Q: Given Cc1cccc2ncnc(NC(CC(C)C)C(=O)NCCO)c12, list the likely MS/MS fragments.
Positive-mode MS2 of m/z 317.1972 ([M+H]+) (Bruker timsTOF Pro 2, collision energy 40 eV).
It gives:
>30%	172.0875,228.1500
5-30%	160.0875,170.0717,186.1034
<5%	143.0612,145.0763,157.0642,184.0868,198.1033,201.1383
